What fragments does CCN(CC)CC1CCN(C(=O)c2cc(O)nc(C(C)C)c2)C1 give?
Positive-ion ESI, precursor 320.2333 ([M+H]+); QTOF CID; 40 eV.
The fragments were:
strong (>30%): 86.0968 [C5H12N+] 136.0764 [C8H10NO+] 164.0712 [C9H10NO2+]
medium (5-30%): 93.0702 [C7H9+] 108.0812 [C7H10N+] 205.0974 [C11H13N2O2+] 320.2339 [C18H30N3O2+]
weak (<5%): 77.0390 81.0696 [C6H9+] 84.0811 [C5H10N+] 91.0545 95.0496 [C6H7O+] 126.1280 [C8H16N+] 181.0974 [C9H13N2O2+] 247.1433 [C14H19N2O2+]
